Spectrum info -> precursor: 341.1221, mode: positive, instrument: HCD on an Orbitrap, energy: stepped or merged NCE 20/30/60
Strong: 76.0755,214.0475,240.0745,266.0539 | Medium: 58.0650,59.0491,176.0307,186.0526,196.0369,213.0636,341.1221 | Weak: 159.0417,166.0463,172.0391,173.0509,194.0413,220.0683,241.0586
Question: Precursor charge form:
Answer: [M+H]+
Question: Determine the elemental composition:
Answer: C15H15F3N4O2
Question: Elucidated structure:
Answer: CC(CO)NC(=O)Nc1cnc(-c2cccc(C(F)(F)F)c2)cn1
